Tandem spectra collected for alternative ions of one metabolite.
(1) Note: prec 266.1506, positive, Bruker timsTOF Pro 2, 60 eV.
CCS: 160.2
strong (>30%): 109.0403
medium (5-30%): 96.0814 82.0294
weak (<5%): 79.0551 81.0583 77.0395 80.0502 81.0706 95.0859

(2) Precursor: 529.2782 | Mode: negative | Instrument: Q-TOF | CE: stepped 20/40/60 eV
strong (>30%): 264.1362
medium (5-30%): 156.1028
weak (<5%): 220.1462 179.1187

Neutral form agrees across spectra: 265.1433 from 266.1506 as [M+H]+; 265.1427 from 529.2782 as [2M-H]-.
Q: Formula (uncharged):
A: C13H19N3O3
Q: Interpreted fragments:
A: from the [M+H]+ precursor, 109.0403 C5H5N2O+; 96.0814 C6H10N+; 82.0294 C4H4NO+
Q: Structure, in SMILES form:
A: Cc1[nH]ncc1C(=O)N1CCCC(CCC(=O)O)C1
